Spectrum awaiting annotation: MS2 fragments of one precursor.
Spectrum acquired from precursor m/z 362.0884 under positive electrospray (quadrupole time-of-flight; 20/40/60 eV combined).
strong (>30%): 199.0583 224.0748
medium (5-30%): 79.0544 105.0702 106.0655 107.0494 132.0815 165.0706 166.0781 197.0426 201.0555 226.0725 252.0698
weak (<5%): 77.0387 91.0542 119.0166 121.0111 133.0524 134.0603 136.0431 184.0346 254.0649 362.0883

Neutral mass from [M+H]+: 362.0884 - 1.0073 = 361.0811 Da.
Within 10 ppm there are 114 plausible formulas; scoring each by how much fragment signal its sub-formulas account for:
C16H13F2N5OS +0.7 ppm, 100%
C18H19NO3S2 +1.4 ppm, 100%
C10H15N7O6S +1.9 ppm, 97%
C13H14F3N5O2S -2.5 ppm, 98%
Equally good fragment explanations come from C18H19NO3S2 and C16H13F2N5OS. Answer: C18H19NO3S2, with +1.4 ppm error and RDBE 10.
Fragment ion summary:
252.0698 C12H14NO3S+, loss of C6H6S
224.0748 C11H14NO2S+, loss of C7H6OS
199.0583 C13H11S+, loss of C5H9NO3S
197.0426 C13H9S+, loss of C5H11NO3S
132.0815 C9H10N+, loss of C9H10O3S2
106.0655 C7H8N+, loss of C11H12O3S2
79.0544 C6H7+, loss of C12H13NO3S2
All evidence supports C18H19NO3S2 with the connectivity O=C(NC1CCS(=O)(=O)C1)C(Sc1ccccc1)c1ccccc1.
